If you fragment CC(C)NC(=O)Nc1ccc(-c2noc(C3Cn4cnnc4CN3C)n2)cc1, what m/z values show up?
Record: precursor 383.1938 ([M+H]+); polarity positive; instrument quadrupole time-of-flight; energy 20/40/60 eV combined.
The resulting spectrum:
strong (>30%): 137.083 298.141 383.195
medium (5-30%): 68.050 93.058 96.056 109.076 111.068 123.067 132.055 134.071 158.035 186.030 188.105 214.085 324.121
weak (<5%): 82.065 83.048 165.078 172.051
Collision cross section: 206.0
